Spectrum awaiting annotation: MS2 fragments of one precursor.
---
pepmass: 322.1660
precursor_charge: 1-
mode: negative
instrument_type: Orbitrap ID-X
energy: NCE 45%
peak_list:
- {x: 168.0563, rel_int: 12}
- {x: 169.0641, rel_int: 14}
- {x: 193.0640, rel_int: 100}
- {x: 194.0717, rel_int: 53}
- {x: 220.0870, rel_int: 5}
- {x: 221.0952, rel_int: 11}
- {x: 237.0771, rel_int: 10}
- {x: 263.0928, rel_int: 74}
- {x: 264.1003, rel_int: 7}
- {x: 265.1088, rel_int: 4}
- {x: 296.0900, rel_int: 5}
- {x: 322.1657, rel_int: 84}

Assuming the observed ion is [M-H]-, M is 322.1660 + 1.0073 = 323.1733 Da.
Candidates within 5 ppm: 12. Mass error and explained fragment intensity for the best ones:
C13H21F4N5 -0.1 ppm, 75%
C10H25N7O3S -2.1 ppm, 90%
C18H29NS2 -2.7 ppm, 32%
C10H22F5N5O -3.6 ppm, 61%
C18H21N5O -4.1 ppm, 98%
Formula C18H21N5O matches the most product ion signal (-4.1 ppm, 11 rings plus double bonds).
Can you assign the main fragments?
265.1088 C15H13N4O-, loss of C3H7N
264.1003 C15H12N4O-, loss of C3H8N
263.0928 C15H11N4O-, loss of C3H9N
237.0771 C13H9N4O-, loss of C5H11N
194.0717 C12H8N3-, loss of C6H12N2O
193.0640 C12H7N3-, loss of C6H13N2O
169.0641 C10H7N3-, loss of C8H13N2O
168.0563 C10H6N3-, loss of C8H14N2O
Assign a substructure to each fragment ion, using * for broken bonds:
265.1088 *C(C)NC(=O)c1cccc2[nH]c(-c3ccncc3)nc12
264.1003 *C(C)NC(=O)c1cccc2[nH]c(-c3ccncc3)nc12
263.0928 *C(C)NC(=O)c1cccc2[nH]c(-c3ccncc3)nc12
237.0771 *NC(=O)c1cccc2[nH]c(-c3ccncc3)nc12
Structure: CC(CN(C)C)NC(=O)c1cccc2[nH]c(-c3ccncc3)nc12 (C18H21N5O).
